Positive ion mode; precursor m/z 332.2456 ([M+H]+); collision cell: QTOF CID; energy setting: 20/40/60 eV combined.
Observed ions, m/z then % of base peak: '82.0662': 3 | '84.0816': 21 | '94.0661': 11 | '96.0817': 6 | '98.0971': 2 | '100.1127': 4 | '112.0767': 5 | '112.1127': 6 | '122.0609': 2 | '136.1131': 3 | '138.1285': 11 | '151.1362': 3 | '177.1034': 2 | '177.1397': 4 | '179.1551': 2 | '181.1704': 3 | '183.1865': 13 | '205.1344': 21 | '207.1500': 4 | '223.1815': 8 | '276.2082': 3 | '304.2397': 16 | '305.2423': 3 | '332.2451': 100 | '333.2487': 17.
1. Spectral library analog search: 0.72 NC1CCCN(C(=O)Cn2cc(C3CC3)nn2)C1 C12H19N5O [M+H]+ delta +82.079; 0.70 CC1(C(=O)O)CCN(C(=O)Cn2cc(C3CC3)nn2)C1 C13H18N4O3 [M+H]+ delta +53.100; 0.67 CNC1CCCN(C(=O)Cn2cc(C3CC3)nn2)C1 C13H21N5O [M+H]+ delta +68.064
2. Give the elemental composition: C18H29N5O
3. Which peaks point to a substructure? 84.0816 = tetrahydropyridinium (piperidine type)
4. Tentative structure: O=C(Cn1cc(C2CC2)nn1)N1CCCC(N2CCCCCC2)C1
